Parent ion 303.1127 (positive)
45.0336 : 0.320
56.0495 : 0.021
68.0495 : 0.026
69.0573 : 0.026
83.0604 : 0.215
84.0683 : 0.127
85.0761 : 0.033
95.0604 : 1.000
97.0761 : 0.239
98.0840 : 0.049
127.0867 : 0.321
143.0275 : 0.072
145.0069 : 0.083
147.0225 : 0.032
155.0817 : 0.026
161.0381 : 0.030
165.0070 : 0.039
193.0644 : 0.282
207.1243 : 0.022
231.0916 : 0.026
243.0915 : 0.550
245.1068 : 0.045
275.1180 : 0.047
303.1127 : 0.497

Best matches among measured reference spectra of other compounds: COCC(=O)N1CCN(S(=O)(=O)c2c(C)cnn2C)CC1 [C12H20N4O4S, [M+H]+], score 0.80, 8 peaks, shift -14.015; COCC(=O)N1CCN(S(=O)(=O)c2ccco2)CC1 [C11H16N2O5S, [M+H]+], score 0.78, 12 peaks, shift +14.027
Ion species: [M+H]+
Which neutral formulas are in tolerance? C11H24ClFN2S2 (+0.3 ppm), C10H16FN6O2P (-0.7 ppm), C11H24ClO5P (+1.4 ppm), C11H18N4O4S (+1.8 ppm), C9H20FN2O6P (+3.7 ppm); 26 CHNOPSFCl formulas within 5 ppm
Molecular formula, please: C11H18N4O4S
Present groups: amide, methoxy, sulfonamide, piperazine, imidazole
What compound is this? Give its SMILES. COCC(=O)N1CCN(S(=O)(=O)c2cn(C)cn2)CC1
Which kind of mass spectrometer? Orbitrap ID-X
CE: NCE 30
